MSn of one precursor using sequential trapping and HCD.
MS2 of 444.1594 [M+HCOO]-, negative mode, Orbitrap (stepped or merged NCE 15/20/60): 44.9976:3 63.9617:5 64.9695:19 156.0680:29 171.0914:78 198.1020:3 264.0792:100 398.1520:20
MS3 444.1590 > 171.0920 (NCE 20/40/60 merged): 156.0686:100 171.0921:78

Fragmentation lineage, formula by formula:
C22H26N3O5S- -(C11H15NO5S)-> C11H11N2-
1. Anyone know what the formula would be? C21H25N3O3S
2. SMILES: COc1ccc(CCS(=O)(=O)NCCc2ccc(-c3ccnn3C)cc2)cc1
